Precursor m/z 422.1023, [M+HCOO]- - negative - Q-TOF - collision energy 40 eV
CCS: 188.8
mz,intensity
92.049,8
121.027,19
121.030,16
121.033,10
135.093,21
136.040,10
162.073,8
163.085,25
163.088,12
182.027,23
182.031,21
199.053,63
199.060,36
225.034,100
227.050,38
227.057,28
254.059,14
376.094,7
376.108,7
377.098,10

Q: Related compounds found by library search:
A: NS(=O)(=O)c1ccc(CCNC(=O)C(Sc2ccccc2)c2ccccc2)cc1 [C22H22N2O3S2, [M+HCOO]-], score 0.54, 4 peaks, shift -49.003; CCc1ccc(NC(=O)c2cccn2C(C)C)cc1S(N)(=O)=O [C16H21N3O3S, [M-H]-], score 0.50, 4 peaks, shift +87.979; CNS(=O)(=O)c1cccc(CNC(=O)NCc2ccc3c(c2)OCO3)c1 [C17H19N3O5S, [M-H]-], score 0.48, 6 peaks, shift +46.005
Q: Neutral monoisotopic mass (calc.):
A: 377.1045
Q: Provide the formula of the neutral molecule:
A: C17H19N3O5S
Q: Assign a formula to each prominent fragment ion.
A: 225.034 C9H9N2O3S-; 182.027 C8H8NO2S-; 135.093 C8H11N2-
Q: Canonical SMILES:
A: CC(NC(=O)NCc1ccc2c(c1)OCO2)c1cccc(S(N)(=O)=O)c1
